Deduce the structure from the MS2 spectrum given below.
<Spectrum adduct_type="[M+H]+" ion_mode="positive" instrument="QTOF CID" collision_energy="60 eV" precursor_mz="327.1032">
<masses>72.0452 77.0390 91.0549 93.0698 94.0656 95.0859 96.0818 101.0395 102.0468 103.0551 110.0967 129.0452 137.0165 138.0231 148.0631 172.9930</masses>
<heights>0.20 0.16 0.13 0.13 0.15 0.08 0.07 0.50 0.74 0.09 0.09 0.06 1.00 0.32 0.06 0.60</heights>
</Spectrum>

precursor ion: C16H21Cl2N2O+
formula: C16H20Cl2N2O
smiles: CC(NC(=O)C1C2CCC(C2)C1N)c1cccc(Cl)c1Cl
